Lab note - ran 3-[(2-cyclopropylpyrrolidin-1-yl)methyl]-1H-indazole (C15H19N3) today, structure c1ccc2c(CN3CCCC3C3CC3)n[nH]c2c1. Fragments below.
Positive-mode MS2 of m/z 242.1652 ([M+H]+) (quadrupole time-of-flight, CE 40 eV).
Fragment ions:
# +++, > 30 %
131.0610
# ++, 5–30 %
77.0387,104.0498
# +, ≤ 5 %
95.0855
